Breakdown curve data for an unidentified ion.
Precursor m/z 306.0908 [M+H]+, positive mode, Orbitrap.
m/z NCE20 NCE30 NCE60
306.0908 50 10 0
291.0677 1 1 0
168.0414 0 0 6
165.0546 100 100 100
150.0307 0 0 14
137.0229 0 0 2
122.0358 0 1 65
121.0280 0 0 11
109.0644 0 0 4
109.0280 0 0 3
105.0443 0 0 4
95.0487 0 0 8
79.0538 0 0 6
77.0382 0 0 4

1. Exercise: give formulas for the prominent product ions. 165.0546 C9H9O3+; 121.0280 C7H5O2+
2. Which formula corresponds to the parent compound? C14H15N3O3S
3. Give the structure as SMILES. COc1cccc(C(=O)Nc2nnc(C3CC3)s2)c1OC
